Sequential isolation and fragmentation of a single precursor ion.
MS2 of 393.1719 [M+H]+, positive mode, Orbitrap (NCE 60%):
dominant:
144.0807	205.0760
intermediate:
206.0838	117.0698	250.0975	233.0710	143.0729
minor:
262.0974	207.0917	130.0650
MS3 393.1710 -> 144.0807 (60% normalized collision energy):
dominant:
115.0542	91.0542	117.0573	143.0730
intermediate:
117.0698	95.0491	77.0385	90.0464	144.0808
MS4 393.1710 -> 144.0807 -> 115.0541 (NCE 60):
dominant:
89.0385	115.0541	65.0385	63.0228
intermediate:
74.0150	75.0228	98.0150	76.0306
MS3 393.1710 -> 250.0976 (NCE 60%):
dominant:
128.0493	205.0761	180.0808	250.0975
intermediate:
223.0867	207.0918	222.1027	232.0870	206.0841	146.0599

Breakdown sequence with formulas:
C25H21N4O+ -(C15H11N3O)-> C10H10N+ -(CH3N)-> C9H7+
C25H21N4O+ -(C10H9N)-> C15H12N3O+
- Identify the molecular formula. C25H20N4O
- Into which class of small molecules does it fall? Quinoline carboxamides
- Putative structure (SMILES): c1ccncc1-c1cc(C(=O)NCCc2c[nH]c3ccccc23)c2ccccc2n1
